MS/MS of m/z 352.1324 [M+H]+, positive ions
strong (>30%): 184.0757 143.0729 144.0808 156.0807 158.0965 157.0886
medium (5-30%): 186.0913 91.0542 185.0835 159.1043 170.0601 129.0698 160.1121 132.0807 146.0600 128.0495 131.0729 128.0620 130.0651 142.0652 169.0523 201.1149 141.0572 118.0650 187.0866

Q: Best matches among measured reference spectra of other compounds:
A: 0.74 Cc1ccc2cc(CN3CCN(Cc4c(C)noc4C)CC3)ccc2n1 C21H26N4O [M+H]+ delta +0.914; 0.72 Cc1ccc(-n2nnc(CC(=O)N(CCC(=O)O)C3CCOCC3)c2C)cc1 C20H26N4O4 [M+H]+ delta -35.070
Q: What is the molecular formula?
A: C16H21N3O4S
Q: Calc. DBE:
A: 8
Q: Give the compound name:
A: N-{3-ETHYL-4-[3-(ETHYLSULFAMOYL)-4-METHYLPHENYL]-1,2-OXAZOL-5-YL}ACETAMIDE
Q: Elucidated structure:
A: CCNS(=O)(=O)c1cc(-c2c(CC)noc2NC(C)=O)ccc1C
Q: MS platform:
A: Orbitrap ID-X
Q: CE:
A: NCE 60%
